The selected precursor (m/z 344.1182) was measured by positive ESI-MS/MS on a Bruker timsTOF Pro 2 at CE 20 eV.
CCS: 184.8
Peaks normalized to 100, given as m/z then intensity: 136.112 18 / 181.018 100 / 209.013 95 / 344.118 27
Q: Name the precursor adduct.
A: [M+H]+
Q: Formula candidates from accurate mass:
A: C16H17N5O2S (+1.8 ppm), C10H20Cl2FN7O (+5.5 ppm), C10H17ClF3N7O (-7.6 ppm), C13H21N5O2S2 (-8.0 ppm), C13H13N9O3 (-9.4 ppm); 71 CHNOPSFCl formulas within 10 ppm
Q: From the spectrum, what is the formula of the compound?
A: C16H17N5O2S
Q: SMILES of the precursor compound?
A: Cc1cc(C)c(NC(=O)CNc2nnc(-c3ccon3)s2)c(C)c1
